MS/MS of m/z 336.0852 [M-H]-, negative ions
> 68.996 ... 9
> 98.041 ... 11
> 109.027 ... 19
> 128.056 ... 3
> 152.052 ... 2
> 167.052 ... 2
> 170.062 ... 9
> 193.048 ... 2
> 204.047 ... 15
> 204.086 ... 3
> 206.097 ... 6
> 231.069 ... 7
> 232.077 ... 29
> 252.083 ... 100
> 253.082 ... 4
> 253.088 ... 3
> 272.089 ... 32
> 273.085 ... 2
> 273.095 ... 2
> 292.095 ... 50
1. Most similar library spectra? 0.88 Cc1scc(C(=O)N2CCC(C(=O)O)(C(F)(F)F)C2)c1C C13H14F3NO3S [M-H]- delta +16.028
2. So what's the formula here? C17H14F3NO3
3. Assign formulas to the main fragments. 292.095 C16H13F3NO-; 272.089 C16H12F2NO-; 252.083 C16H11FNO-; 232.077 C16H10NO-; 109.027 C4H4F3-
4. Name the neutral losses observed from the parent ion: CO2 (carbon dioxide) to 292.095
5. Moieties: carboxylic acid, amide, benzene ring, pyrrolidine, trifluoromethyl
6. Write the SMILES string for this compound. O=C(c1ccc2ccccc2c1)N1CCC(C(=O)O)(C(F)(F)F)C1
7. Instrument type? Bruker timsTOF Pro 2
8. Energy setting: stepped 20/40/60 eV
9. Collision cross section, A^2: 186.2
